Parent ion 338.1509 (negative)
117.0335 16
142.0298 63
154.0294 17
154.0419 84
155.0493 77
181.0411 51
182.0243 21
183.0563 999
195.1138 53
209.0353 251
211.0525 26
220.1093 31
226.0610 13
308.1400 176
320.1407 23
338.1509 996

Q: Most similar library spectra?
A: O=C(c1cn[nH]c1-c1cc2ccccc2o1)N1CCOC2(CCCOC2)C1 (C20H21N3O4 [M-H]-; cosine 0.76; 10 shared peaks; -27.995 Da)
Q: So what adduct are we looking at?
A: [M-H]-
Q: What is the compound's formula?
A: C19H21N3O3
Q: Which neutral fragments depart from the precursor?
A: CH2O (formaldehyde) to 308.1400
Q: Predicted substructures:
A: amide, alcohol, benzene ring, furan, pyrazole
Q: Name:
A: {1-[3-(1-benzofuran-2-yl)-1H-pyrazole-4-carbonyl]azepan-3-yl}methanol
Q: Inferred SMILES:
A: O=C(c1c[nH]nc1-c1cc2ccccc2o1)N1CCCCC(CO)C1
Q: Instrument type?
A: Bruker timsTOF Pro 2
Q: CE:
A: 40 eV
Q: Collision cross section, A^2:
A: 194.1
